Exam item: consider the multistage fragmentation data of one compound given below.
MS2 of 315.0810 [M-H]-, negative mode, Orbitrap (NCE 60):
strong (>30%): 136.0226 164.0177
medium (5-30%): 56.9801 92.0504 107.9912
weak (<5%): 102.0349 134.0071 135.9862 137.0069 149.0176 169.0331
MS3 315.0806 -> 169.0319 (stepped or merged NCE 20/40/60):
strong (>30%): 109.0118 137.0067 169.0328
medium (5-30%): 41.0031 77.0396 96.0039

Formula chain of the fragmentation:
C16H15N2O3S- -(C8H6N2O)-> C8H9O2S-
{"formula": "C16H16N2O3S", "smiles": "COC(=O)c1c(NC(=O)Nc2ccccc2)sc2c1CCC2"}
